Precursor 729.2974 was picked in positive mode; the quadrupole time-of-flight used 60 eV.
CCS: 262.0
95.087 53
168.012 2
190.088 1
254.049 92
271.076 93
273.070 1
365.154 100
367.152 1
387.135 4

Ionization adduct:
[2M+H]+
State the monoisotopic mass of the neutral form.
364.1457
Based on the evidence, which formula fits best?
C18H24N2O4S
SMILES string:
CN(C)C(=O)CS(=O)(=O)c1ccc(C(=O)N2C3CCC2(C)CC3)cc1
Compound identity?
N,N-dimethyl-2-(4-{1-methyl-7-azabicyclo[2.2.1]heptane-7-carbonyl}benzenesulfonyl)acetamide
